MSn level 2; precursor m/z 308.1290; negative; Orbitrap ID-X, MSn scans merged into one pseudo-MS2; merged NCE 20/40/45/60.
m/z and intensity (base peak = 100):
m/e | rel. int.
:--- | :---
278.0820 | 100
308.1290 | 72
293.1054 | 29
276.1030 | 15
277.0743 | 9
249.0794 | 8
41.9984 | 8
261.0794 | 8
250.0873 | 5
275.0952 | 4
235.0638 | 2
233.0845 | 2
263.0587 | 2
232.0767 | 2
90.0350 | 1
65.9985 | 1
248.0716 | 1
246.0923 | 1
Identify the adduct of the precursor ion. [M-H]-. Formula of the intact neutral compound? C19H19NO3. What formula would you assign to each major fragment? 293.1054 C18H15NO3-; 278.0820 C17H12NO3-; 277.0743 C17H11NO3-; 276.1030 C18H14NO2-; 275.0952 C18H13NO2-; 261.0794 C17H11NO2-; 250.0873 C16H12NO2-; 249.0794 C16H11NO2-. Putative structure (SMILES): c1cc2c(=O)c(-c3c(C)cc(C)cc3C)c(O)[nH]c2cc1OC.
